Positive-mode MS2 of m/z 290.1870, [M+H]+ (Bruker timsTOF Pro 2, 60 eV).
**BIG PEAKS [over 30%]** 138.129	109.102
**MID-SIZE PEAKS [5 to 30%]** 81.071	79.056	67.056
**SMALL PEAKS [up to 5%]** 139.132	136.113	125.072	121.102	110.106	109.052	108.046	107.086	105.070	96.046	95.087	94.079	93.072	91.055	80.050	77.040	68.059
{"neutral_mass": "289.1790", "formula": "C16H23N3O2", "rdbe": "7", "smiles": "O=C(NCc1cncc(O)c1)C1NCCC2CCCCC21", "name": "N-[(5-hydroxypyridin-3-yl)methyl]-decahydroisoquinoline-1-carboxamide"}
